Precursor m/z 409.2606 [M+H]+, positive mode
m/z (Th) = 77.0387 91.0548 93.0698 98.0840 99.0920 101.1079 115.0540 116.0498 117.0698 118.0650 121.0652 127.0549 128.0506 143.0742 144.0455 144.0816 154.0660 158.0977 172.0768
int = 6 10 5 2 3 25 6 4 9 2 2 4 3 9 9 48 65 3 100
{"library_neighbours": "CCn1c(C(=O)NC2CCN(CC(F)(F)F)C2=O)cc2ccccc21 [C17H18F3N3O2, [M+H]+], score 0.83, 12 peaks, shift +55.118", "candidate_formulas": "C24H32N4O2 (+2.0 ppm), C24H40OS2 (+3.1 ppm), C16H33FN6O5 (+9.0 ppm); 46 CHNOPSFCl formulas within 10 ppm", "formula": "C24H32N4O2", "fragments": "172.0768 C11H10NO+; 154.0660 C11H8N+; 144.0816 C10H10N+", "rdbe": "11", "smiles": "c1cccc2cc(C(=O)N3CCC4(CC3)CC4C(=O)N3CCN(C)CC3)n(CC)c12", "instrument": "Bruker timsTOF Pro 2", "collision_energy": "60 eV", "ccs": "194.2"}
